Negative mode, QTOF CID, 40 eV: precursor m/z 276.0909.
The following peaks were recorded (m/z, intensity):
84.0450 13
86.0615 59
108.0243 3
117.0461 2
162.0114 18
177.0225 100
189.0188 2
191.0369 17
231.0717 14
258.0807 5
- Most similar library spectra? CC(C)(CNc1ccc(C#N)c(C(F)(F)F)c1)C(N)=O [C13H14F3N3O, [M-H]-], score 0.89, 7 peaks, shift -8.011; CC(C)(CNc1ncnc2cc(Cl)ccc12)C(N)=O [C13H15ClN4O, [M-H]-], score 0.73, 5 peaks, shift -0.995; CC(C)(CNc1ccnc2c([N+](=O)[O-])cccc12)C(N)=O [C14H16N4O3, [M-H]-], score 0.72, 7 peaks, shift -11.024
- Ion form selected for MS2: [M-H]-
- Possible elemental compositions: C14H16ClN3O (0.0 ppm), C7H13ClFN9 (+5.5 ppm), C12H21ClNO2P (-6.0 ppm), C15H19NS2 (+8.2 ppm); 25 CHNOPSFCl formulas within 10 ppm
- Elemental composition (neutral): C14H16ClN3O
- Fragment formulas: 258.0807 C14H13ClN3-; 231.0717 C13H12ClN2-; 177.0225 C9H6ClN2-; 162.0114 C9H5ClN-; 86.0615 C4H8NO-; 84.0450 C4H6NO-
- Neutral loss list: H2O (water) to 258.0807; CH3NO (formamide (or NH3 + CO)) to 231.0717
- Any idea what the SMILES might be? C(N)(=O)C(C)(C)CNc1ccnc2cc(Cl)ccc12
